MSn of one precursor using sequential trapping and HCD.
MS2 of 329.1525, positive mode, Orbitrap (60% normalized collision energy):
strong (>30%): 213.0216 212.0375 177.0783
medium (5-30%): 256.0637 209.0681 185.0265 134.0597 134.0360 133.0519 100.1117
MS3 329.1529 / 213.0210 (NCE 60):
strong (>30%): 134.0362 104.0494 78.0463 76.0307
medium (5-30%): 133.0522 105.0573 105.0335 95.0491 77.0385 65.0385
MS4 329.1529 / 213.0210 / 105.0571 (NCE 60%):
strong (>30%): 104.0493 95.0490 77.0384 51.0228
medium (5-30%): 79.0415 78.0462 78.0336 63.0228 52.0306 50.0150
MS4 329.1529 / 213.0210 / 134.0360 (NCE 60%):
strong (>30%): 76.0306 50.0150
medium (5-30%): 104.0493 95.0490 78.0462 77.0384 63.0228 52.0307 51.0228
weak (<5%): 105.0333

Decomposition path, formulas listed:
C15H25N2O4S+, minus C6H16N2 gives C9H9O4S+, minus CH3O2S gives C8H6O2+
Q: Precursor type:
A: [M+H]+
Q: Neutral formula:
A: C15H24N2O4S
Q: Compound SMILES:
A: CCN(CC)CCNC(=O)c1cc(S(C)(=O)=O)ccc1OC
Q: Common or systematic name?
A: tiapride
